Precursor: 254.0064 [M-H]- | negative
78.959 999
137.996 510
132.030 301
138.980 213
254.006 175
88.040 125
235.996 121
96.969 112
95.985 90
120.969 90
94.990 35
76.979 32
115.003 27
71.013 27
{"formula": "C6H10NO8P", "fragments": "137.996 C2H5NO4P-; 132.030 C4H6NO4-; 78.959 O3P-", "class": "Carboxylic acids and derivatives / Amino acids, peptides, and analogues", "np_class": "Amino acids and Peptides; Small peptides", "smiles": "O=C(O)CC(NC(=O)CP(=O)(O)O)C(=O)O", "name": "Sparfosic acid", "reported_from": "Arabidopsis thaliana", "instrument": "Orbitrap ID-X", "collision_energy": "NCE 20/30/60 merged"}
